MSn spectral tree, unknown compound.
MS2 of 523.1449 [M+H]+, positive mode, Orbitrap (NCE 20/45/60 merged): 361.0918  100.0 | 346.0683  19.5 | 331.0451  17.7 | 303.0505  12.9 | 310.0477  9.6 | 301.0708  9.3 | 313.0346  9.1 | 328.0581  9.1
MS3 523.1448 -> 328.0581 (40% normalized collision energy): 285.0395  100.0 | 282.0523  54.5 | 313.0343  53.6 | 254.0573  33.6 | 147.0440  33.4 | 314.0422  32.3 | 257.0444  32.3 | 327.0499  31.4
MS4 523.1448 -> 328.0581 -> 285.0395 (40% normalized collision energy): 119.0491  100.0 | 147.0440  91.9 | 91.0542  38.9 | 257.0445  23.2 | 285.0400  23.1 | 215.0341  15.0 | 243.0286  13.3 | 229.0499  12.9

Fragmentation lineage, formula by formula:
C24H27O13+ -(C7H15O6)-> C17H12O7+ -(C2H3O)-> C15H9O6+
Formula	C24H26O13
Class	Isoflavonoid O-glycosides
Smiles	COc1cc(OC)c(-c2coc3cc(OC4OC(CO)C(O)C(O)C4O)c(OC)c(O)c3c2=O)cc1O
